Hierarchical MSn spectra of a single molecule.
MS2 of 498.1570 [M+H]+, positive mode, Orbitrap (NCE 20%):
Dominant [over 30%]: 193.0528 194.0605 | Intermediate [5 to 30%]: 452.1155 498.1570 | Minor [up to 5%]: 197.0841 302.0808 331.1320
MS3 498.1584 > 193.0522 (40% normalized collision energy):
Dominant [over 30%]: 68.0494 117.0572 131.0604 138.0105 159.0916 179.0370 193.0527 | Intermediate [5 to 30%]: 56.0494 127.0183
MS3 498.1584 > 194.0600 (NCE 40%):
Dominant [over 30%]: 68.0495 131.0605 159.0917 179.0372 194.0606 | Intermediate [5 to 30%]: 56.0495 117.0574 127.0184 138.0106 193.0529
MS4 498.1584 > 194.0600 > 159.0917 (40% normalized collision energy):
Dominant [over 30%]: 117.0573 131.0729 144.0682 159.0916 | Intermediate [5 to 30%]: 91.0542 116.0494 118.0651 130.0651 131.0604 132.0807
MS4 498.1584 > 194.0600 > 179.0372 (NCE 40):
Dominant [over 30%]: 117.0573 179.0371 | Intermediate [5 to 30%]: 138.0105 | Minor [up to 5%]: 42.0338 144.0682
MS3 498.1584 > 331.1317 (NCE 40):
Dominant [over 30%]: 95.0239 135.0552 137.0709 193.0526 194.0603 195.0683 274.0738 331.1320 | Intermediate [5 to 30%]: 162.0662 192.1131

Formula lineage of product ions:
C21H29ClN5O5S+ -(C11H19N3O5S)-> C10H10ClN2+
FORMULA	C21H28ClN5O5S
SMILES	CCCn1cc(C(=O)NCC(=O)OCC)c(S(=O)(=O)N2CCN(c3ccccc3Cl)CC2)n1
NAME	ETHYL 2-[(3-{[4-(2-CHLOROPHENYL)PIPERAZIN-1-YL]SULFONYL}-1-PROPYL-1H-PYRAZOL-4-YL)FORMAMIDO]ACETATE
